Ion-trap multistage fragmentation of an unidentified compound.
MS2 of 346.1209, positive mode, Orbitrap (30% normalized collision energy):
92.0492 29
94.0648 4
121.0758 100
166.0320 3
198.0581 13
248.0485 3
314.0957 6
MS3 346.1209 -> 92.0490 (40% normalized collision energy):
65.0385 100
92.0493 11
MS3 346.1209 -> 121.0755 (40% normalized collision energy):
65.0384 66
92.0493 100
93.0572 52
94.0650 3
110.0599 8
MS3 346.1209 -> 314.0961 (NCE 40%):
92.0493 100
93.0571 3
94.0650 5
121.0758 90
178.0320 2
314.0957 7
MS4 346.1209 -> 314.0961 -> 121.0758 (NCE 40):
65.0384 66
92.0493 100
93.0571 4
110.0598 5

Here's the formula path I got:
C17H20N3O3S+ -(C11H14N2O3S)-> C6H6N+
C17H20N3O3S+ -(C10H11NO3S)-> C7H9N2+
C17H20N3O3S+ -(CH4O)-> C16H16N3O2S+ -(C9H7NO2S)-> C7H9N2+
How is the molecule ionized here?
[M+H]+
Suggest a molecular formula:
C17H19N3O3S
Structure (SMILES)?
COC(=O)c1c(NC(=O)CNCc2cccnc2)sc2c1CCC2
